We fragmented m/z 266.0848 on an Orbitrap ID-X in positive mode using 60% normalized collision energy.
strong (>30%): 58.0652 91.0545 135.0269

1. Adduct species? [M+H]+
2. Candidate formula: C13H15NO3S
3. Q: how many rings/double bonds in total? 7
4. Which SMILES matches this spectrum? O=C(O)C(C)(C)NC(=O)C1CSc2ccccc21
